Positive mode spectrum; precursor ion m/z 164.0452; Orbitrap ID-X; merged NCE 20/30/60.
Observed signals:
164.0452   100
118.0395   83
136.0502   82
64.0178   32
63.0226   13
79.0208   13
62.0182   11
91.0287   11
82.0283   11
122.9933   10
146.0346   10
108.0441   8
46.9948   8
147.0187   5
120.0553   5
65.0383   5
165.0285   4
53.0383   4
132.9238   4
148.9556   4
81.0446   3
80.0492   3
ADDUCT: [M+H]+
NEUTRAL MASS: 163.0382
FORMULA: C7H5N3O2
RDBE: 7
SMILES: c1(C(=O)O)cnn2ncccc12
